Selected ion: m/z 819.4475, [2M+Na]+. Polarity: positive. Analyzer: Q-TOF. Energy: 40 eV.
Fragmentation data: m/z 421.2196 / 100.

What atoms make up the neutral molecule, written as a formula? C20H29F3N4O.
